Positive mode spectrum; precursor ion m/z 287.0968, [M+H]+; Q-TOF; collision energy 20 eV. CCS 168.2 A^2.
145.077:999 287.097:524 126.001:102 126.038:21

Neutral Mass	286.0888
Formula	C14H14N4OS
Fragments	145.077 C9H9N2+, 126.001 C5H4NOS+
Groups	amide; benzene ring; imidazole; thiazole
Smiles	Cc1ncsc1C(=O)NC(C)c1nc2ccccc2[nH]1
